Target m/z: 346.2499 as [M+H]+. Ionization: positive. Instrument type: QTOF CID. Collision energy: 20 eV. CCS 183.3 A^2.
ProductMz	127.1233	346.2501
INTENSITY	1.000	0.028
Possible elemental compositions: C17H32FN3O3 (-0.4 ppm), C19H36ClNO2 (-2.4 ppm), C20H31N3O2 (+2.9 ppm), C13H28FN9O (+7.4 ppm), C15H29F2N7 (-7.6 ppm); 14 CHNOPSFCl formulas within 10 ppm. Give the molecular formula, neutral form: C20H31N3O2. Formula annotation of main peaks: 127.1233 C7H15N2+. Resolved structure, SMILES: O=C(NCC(c1ccccc1)C(C)(C)CO)N1CCN2CCCC2C1.
